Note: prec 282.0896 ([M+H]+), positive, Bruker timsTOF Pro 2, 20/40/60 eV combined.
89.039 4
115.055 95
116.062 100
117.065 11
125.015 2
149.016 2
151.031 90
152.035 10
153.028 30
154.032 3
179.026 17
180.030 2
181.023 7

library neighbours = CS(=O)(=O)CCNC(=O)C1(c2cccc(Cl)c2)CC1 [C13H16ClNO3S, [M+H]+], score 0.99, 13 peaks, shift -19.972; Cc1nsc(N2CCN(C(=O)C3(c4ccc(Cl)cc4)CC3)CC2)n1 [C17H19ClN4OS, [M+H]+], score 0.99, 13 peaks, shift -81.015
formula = C14H16ClNO3
fragments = 151.031 C9H8Cl+, 116.062 C9H8+, 115.055 C9H7+
smiles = CCN(CC(=O)O)C(=O)C1(c2cccc(Cl)c2)CC1
